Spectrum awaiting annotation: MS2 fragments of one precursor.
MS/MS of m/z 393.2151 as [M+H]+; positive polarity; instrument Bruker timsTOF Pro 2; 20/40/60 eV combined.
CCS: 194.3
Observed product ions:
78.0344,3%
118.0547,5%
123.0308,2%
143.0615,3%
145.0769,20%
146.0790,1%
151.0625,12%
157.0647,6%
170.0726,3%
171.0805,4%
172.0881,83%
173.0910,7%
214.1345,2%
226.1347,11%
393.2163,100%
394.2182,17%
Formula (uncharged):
C20H24N8O
Give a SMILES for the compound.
CC1(C)Cc2c(cnn2-c2ccccn2)CN(C(=O)c2nc3n(n2)CCCN3)C1
